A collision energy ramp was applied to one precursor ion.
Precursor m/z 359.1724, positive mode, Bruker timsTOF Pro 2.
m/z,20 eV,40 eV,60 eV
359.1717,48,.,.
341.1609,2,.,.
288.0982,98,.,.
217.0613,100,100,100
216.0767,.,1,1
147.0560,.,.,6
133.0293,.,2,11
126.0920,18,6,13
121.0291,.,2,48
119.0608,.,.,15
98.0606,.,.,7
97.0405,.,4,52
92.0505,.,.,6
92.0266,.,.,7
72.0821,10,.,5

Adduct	[M+H]+
Formula	C18H22N4O4
Name	4-[(5-methyl-1,2,4-oxadiazol-3-yl)methoxy]-N-[3-oxo-3-(pyrrolidin-1-yl)propyl]benzamide
Smiles	Cc1nc(COc2ccc(C(=O)NCCC(=O)N3CCCC3)cc2)no1
